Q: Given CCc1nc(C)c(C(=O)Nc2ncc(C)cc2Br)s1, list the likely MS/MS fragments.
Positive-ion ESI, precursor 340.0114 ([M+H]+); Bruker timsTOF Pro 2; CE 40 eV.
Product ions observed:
High [above 30% of base peak]: 126.038, 128.054, 154.033 | Mid [5-30%]: 70.995, 73.011, 113.030, 169.961, 212.967 | Low [below 5%]: 90.034, 91.042
CCS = 167.8
